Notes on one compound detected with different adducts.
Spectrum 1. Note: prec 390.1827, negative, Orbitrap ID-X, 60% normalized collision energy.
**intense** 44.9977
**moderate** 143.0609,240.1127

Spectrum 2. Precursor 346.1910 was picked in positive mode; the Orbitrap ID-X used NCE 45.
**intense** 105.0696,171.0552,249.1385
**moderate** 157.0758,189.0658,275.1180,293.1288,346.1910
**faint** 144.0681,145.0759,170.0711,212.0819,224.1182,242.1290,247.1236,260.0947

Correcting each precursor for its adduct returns 345.1845 from 390.1827 as [M+HCOO]-, 345.1837 from 346.1910 as [M+H]+.
Q: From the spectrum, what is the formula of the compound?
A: C22H23N3O
Q: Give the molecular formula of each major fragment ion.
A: from the [M+H]+ precursor, 275.1180 C18H15N2O+; 249.1385 C17H17N2+; 171.0552 C10H7N2O+; 157.0758 C10H9N2+; 105.0696 C8H9+
Q: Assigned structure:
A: Cc1ccccc1Cn1cc(-c2ccncc2)cc1C(=O)NCC1CC1
Q: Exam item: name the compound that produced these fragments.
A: N-(CYCLOPROPYLMETHYL)-1-[(2-METHYLPHENYL)METHYL]-4-(PYRIDIN-4-YL)-1H-PYRROLE-2-CARBOXAMIDE
